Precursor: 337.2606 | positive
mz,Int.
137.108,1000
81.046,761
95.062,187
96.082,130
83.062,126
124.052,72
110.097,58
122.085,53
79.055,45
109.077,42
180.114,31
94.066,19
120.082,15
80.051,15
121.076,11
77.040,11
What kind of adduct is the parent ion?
[M+H]+
Exact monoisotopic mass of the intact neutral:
336.2525
Give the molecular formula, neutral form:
C18H32N4O2
What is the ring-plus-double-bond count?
5
Structure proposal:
C(=O)(NCc1nccn1CC(C)C)NC(C)(CO)C1CCCCC1
MS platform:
Bruker timsTOF Pro 2
Which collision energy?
60 eV
Collision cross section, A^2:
186.9
